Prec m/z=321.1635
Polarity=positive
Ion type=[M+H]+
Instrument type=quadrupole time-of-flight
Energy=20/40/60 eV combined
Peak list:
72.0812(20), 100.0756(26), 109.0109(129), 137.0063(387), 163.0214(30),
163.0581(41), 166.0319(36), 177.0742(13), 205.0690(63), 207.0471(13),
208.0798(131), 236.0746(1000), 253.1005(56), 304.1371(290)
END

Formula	C17H24N2O2S
Groups	amide, thioether, benzene ring, prenyl
Smiles	CC(C)=CCSc1ccccc1C(=O)NCC(C)(C)C(N)=O
